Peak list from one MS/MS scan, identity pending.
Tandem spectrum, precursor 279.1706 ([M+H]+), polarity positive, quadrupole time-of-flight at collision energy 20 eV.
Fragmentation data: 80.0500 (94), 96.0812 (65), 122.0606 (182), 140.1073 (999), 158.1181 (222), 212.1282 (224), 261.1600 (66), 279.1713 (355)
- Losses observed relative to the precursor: H2O (water) to 261.1600
- Molecular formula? C15H22N2O3
- What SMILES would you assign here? O=C(O)CCC1CCCN(C(=O)CCn2cccc2)C1
